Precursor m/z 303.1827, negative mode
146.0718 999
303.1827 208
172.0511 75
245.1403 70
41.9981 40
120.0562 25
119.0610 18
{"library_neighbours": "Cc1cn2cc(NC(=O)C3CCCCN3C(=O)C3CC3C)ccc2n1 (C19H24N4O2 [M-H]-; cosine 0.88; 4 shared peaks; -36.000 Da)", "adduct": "[M-H]-", "candidate_formulas": "C16H24N4O2 (+0.2 ppm), C11H25ClN8 (+3.0 ppm), C15H28O6 (+4.6 ppm); 7 CHNOPSFCl formulas within 5 ppm", "formula": "C16H24N4O2", "precursor_ion": "C16H23N4O2-", "smiles": "C(CC)N(CC(C)(C)O)C(=O)Nc1ccn2cc(C)nc2c1", "instrument": "Orbitrap ID-X", "collision_energy": "stepped or merged NCE 20/30/60"}
